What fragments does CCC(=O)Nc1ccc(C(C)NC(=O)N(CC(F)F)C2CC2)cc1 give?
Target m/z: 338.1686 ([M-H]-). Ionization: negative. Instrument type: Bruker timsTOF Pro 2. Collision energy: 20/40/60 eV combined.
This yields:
over 30%: 174.0930 [C11H12NO-], 143.0628 [C6H8FN2O-]
5 to 30%: 338.1700 [C17H22F2N3O2-], 163.0684 [C6H9F2N2O-], 118.0664 [C8H8N-]
